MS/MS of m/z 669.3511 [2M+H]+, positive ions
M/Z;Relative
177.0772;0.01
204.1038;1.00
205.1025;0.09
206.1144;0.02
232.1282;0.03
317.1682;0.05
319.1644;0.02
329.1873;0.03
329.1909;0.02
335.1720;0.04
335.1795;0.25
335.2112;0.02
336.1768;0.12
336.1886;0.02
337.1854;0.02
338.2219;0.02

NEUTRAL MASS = 334.1715
FORMULA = C18H26N2O2S
PRECURSOR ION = C36H53N4O4S2+
RDBE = 7
GROUPS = amide, alcohol, aniline nitrogen, thioether, benzene ring, piperidine
NAME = 1-[4-(2-propyl-1,3-thiazolidine-3-carbonyl)phenyl]piperidin-4-ol
SMILES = CCCC1SCCN1C(=O)c1ccc(N2CCC(O)CC2)cc1
INSTRUMENT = Bruker timsTOF Pro 2
COLLISION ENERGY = 60 eV
CCS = 268.4
